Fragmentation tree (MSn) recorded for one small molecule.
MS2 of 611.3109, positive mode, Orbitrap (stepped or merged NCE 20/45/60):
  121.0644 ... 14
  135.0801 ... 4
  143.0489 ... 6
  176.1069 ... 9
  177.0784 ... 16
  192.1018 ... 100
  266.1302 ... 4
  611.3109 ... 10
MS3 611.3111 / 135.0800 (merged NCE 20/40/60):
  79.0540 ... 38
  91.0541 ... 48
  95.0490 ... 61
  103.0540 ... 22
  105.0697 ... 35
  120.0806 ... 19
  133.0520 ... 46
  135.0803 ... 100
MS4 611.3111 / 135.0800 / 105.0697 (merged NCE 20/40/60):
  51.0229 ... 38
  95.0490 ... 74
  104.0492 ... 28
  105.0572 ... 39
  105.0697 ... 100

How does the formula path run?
C37H43N2O6+, minus C28H32N2O5 gives C9H11O+, minus CH2O gives C8H9+
Which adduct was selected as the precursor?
[M+H]+
Q: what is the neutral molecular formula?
C37H42N2O6
Output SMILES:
COc1ccc(CC2c3cc(Oc4cc(CC5c6cc(O)c(OC)cc6CCN5C)ccc4O)c(OC)cc3CCN2C)cc1
Structure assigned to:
Isoliensinine
